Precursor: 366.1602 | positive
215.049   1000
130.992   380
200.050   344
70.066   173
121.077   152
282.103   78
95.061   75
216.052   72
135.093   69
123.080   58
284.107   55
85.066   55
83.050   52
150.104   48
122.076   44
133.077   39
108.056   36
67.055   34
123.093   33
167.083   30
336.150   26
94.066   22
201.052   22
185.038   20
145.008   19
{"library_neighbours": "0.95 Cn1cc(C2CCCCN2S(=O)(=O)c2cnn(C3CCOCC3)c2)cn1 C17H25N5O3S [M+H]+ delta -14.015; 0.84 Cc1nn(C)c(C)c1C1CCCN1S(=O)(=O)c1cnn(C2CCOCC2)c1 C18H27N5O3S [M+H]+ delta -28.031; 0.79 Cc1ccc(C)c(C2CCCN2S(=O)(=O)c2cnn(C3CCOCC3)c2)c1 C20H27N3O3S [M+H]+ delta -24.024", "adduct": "[M+H]+", "formula": "C16H23N5O3S", "fragments": "282.103 C11H16N5O2S+, 130.992 C3H3N2O2S+, 121.077 C7H9N2+, 95.061 C5H7N2+, 70.066 C4H8N+", "diagnostic_ions": "70.066 = pyrrolinium (proline/pyrrolidine immonium)", "groups": "sulfonamide; pyrrolidine; pyrazole", "smiles": "Cn1cc(C2CCCN2S(=O)(=O)c2cnn(C3CCOCC3)c2)cn1", "instrument": "Bruker timsTOF Pro 2", "collision_energy": "40 eV", "ccs": "194.4"}
